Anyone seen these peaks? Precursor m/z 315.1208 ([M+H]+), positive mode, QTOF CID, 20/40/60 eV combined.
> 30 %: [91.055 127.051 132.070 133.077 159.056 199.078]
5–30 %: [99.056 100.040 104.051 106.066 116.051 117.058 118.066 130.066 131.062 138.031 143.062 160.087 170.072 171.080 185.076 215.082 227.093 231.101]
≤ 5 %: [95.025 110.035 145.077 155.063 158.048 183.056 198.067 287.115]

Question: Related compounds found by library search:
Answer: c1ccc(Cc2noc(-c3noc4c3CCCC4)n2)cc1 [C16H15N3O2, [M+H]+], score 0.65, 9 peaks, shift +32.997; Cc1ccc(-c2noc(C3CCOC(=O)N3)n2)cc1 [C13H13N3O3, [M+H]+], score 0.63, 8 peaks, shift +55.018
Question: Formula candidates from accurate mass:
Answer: C14H14N6O3 (+2.5 ppm), C10H18F3N4O2P (+5.0 ppm), C13H24ClFO3S (+5.3 ppm); 54 CHNOPSFCl formulas within 10 ppm
Question: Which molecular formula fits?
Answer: C14H14N6O3
Question: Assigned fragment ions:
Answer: 159.056 C9H7N2O+, 133.077 C8H9N2+, 132.070 C8H8N2+, 131.062 C8H7N2+, 91.055 C7H7+
Question: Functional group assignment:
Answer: ester; methoxy; benzene ring
Question: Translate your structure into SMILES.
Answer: COC(=O)Cc1nnn(Cc2nc(Cc3ccccc3)no2)n1
